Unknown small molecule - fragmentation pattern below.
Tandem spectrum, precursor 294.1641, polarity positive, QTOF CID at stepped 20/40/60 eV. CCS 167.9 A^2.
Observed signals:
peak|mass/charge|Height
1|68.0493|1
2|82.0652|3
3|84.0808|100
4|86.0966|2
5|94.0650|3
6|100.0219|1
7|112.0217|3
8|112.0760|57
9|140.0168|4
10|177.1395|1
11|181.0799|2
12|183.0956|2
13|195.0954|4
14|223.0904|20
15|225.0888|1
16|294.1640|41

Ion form [M+H]+; neutral M computed as 294.1641 - 1.0073 = 293.1568.
Mass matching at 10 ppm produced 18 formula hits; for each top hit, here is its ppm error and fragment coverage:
C12H24FN3O2S -1.7 ppm, 84%
C15H23N3OS +2.2 ppm, 99%
C14H25ClFNO2 +3.5 ppm, 91%
C13H25FNO3P +4.1 ppm, 92%
Unlike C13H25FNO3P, C15H23N3OS can explain m/z 112.0217, namely as C5H6NS+.
Consensus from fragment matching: C15H23N3OS (+2.2 ppm error, RDBE 6).
Fragment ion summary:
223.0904 C11H15N2OS+, loss of C4H9N
195.0954 C10H15N2S+, loss of C5H9NO
112.0760 C6H10NO+, loss of C9H14N2S
112.0217 C5H6NS+, loss of C10H18N2O
84.0808 C5H10N+, loss of C10H14N2OS; tetrahydropyridinium (piperidine type)
Annotation: Cc1csc(C2CCCCN2C(=O)CN(C)C2CC2)n1, C15H23N3OS
